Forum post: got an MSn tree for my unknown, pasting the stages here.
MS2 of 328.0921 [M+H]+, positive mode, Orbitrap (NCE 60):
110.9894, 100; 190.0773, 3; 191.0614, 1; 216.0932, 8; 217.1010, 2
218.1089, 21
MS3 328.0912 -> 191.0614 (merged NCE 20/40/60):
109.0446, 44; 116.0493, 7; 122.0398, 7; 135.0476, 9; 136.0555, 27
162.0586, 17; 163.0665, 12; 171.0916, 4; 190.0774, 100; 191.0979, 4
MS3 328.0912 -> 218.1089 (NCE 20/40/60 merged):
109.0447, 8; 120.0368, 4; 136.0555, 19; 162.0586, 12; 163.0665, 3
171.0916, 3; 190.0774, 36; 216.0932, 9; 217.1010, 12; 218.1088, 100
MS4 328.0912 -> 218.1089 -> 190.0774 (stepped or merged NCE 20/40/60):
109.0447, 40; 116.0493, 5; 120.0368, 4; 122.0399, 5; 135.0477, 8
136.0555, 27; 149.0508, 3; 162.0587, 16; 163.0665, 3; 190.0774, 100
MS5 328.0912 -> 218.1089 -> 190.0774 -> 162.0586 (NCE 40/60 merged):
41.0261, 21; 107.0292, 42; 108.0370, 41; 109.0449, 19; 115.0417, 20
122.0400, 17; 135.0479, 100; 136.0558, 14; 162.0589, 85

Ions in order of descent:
C17H15FN3OS+ -(C5H2OS)-> C12H13FN3+ -(C2H4)-> C10H9FN3+ -(CH2N)-> C9H7FN2+
- Top-ranked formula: C17H14FN3OS
- Identified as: 2-(2-FLUOROPHENYL)-8-(THIOPHENE-3-CARBONYL)-5H,6H,7H,8H-IMIDAZO[1,2-A]PYRIMIDINE
- Connectivity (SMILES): O=C(c1ccsc1)N1CCCn2cc(-c3ccccc3F)nc21
